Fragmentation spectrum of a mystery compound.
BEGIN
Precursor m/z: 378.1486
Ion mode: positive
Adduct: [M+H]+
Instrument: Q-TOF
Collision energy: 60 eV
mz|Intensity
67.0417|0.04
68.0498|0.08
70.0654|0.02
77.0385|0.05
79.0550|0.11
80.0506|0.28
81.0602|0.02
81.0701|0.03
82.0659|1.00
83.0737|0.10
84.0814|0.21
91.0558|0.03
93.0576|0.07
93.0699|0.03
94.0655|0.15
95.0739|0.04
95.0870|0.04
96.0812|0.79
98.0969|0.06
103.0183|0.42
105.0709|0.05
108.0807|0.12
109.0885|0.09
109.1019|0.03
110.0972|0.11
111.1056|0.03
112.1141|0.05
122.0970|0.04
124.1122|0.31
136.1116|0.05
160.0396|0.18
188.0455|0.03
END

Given [M+H]+, one obtains M = 378.1486 - 1.0073 = 377.1413 Da.
Exam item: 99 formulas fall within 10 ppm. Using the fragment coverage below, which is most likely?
C26H19NO2 -0.7 ppm, 98%
C18H23N3O4S +1.1 ppm, 98%
C21H20ClN5 +1.6 ppm, 98%
No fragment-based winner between C18H23N3O4S and C26H19NO2; C18H23N3O4S is assigned (+1.1 ppm, RDBE 9).
So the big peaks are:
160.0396 C9H6NO2+, loss of C9H18N2O2S
124.1122 C8H14N+, loss of C10H10N2O4S
108.0807 C7H10N+, loss of C11H14N2O4S
103.0183 C7H3O+, loss of C11H21N3O3S
96.0812 C6H10N+, loss of C12H14N2O4S
94.0655 C6H8N+, loss of C12H16N2O4S
84.0814 C5H10N+, loss of C13H14N2O4S; tetrahydropyridinium (piperidine type)
82.0659 C5H8N+, loss of C13H16N2O4S
80.0506 C5H6N+, loss of C13H18N2O4S
Best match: N1(S(=O)(=O)c2ccc3c(c2)C(=O)N(C)C3=O)CCC(C2CCNC2)CC1 [C18H23N3O4S]
Note: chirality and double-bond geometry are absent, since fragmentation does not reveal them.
